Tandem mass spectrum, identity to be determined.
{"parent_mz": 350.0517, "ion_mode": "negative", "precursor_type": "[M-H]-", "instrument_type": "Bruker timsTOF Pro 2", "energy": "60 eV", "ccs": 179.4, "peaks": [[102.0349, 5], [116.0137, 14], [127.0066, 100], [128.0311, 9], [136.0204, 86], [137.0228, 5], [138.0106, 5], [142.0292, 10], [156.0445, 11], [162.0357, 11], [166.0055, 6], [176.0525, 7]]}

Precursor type [M-H]-; M(neutral) = 350.0517 + 1.0073 = 351.0590 Da.
113 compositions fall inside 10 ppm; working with C16H12ClF2N3O2 (+1.0 ppm; RDBE 11).
With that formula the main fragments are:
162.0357 C9H5FNO-, loss of C7H6ClFN2O
156.0445 C10H6NO-, loss of C6H5ClF2N2O
142.0292 C9H4NO-, loss of C7H7ClF2N2O
136.0204 C7H3FNO-, loss of C9H8ClFN2O
128.0311 C6H4F2N-, loss of C10H7ClN2O2
127.0066 C5H4ClN2-, loss of C11H7F2NO2
116.0137 C7H2NO-, loss of C9H9ClF2N2O
Substructures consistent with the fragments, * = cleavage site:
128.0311 *N(*)c1ccc(F)cc1F
127.0066 *Nc1ccc(Cl)cn1
Match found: C16H12ClF2N3O2 / O=C(Nc1ccc(Cl)cn1)C1CC(=O)N(c2ccc(F)cc2F)C1
